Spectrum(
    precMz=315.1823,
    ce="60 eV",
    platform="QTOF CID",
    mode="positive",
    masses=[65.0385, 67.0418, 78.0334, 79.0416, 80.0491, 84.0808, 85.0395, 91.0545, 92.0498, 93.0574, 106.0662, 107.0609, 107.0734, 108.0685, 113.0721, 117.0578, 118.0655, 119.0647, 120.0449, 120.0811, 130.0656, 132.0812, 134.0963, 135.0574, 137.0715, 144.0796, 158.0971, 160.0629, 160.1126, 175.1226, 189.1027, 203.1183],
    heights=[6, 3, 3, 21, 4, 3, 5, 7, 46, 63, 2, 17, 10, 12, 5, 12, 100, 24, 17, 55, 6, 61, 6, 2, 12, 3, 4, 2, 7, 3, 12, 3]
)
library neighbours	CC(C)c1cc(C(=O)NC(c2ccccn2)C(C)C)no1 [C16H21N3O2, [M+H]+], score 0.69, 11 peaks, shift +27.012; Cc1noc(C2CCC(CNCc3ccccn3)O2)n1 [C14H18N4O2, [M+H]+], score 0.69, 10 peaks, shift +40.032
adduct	[M+H]+
neutral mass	314.1743
formula	C17H22N4O2
precursor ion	C17H23N4O2+
fragments	93.0574 C6H7N+, 92.0498 C6H6N+, 79.0416 C5H5N+
rdbe	9
smiles	CCn1cc(OC2CCCC2NC(=O)c2ccncc2C)cn1
